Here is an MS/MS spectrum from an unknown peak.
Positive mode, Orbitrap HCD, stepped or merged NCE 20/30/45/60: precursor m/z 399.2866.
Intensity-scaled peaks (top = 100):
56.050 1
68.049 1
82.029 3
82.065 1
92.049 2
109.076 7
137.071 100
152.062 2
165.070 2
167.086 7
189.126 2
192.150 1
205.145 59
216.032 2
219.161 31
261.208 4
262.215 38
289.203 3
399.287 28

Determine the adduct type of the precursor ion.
[M+H]+
Give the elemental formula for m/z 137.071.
C7H9N2O+
What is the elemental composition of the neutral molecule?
C22H34N6O
Double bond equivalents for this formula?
9
Which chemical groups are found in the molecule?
amide; aniline nitrogen; piperidine; pyrazole; pyrimidine
Output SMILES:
CCc1nn(C)cc1C(=O)N(Cc1cc(C)nc(N2CCCCC2)n1)CC(C)C
